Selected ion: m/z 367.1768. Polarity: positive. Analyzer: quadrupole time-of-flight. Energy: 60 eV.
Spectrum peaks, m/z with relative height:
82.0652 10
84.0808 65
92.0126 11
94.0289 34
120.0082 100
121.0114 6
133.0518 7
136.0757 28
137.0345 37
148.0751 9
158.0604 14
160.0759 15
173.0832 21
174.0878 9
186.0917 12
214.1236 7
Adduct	[M+H]+
Formula	C20H22N4O3
Smiles	C1CN(C(=O)c2cc(C(N)=O)c[nH]2)CCC1c1c[nH]c2ccc(OC)cc12
